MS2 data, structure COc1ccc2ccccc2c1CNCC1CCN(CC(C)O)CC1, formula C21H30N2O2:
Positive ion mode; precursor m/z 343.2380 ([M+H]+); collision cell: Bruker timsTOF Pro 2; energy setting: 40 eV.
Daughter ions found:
strong (>30%): 141.0704 171.0809
medium (5-30%): 115.0547 143.0859 156.1387
weak (<5%): 128.0625 129.0700
